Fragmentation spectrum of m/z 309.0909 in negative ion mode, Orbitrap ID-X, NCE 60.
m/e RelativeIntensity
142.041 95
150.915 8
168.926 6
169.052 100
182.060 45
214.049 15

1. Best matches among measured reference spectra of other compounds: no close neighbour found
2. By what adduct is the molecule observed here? [M+Cl]-
3. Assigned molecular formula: C17H14N4
4. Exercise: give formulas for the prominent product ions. 182.060 C10H6N4-, 169.052 C9H5N4-, 142.041 C8H4N3-
5. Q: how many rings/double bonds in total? 13
6. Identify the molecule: Senexin A
7. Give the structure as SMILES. N#Cc1ccc2ncnc(NCCc3ccccc3)c2c1
